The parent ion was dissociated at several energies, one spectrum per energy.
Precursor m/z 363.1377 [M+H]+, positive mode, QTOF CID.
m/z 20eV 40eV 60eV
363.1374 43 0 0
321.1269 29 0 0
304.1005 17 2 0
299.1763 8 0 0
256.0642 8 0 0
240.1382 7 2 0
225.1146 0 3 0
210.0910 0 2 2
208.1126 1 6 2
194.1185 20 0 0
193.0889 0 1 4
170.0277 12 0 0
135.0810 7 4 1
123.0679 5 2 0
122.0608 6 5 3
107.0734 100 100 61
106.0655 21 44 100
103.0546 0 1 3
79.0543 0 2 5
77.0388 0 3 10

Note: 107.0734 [C7H9N+] is the top peak at low CE, replaced by 106.0655 [C7H8N+] once the energy is high.
Chemical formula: C18H22N2O4S. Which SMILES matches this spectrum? COc1ccc(CCNC(C)=O)cc1S(=O)(=O)N(C)c1ccccc1.
